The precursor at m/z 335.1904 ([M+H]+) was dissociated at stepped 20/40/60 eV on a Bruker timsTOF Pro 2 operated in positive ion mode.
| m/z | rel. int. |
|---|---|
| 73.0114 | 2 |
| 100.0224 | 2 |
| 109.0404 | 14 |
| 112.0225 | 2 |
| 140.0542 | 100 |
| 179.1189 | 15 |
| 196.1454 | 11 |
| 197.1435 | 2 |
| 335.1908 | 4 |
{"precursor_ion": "C17H27N4OS+", "formula": "C17H26N4OS", "name": "5-methyl-N-[2-(4-methyl-1,3-thiazol-2-yl)propan-2-yl]-1-(pentan-3-yl)-1H-pyrazole-3-carboxamide", "smiles": "CCC(CC)n1nc(C(=O)NC(C)(C)c2nc(C)cs2)cc1C"}
